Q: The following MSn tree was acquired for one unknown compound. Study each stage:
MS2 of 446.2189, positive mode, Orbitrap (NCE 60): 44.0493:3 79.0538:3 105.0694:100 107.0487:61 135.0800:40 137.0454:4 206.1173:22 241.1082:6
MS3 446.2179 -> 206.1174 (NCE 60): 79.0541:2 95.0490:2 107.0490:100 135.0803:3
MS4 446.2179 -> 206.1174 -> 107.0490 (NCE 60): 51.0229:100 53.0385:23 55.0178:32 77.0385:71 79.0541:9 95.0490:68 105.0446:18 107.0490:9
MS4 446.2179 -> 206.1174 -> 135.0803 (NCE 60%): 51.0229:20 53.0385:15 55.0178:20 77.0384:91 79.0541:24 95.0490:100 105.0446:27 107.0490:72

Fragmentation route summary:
C25H28N5O3+ -(C13H12N4O)-> C12H16NO2+ -(C5H9NO)-> C7H7O+
C25H28N5O3+ -(C13H12N4O)-> C12H16NO2+ -(C3H5NO)-> C9H11O+
ADDUCT: [M+H]+
FORMULA: C25H27N5O3
SMILES: CCOc1ccc(CC(=O)NCCn2ncc3c(=O)n(Cc4ccccc4C)cnc32)cc1
